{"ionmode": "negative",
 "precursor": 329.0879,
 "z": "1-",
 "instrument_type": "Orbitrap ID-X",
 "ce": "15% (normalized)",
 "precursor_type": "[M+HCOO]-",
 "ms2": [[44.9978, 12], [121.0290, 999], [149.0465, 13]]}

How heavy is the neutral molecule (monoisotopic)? 284.0896. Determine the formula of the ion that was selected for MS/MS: C14H17O9-. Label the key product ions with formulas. 121.0290 C7H5O2-. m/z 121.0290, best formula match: C7H5O2-. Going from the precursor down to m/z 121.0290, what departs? C7H12O7. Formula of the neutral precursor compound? C13H16O7. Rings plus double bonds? 6. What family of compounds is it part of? Carbohydrates and carbohydrate conjugates. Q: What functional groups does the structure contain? aldehyde, alcohol, glycoside, benzene ring. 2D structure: O=Cc1ccc(OC2OC(CO)C(O)C(O)C2O)cc1. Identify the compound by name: Helicide.
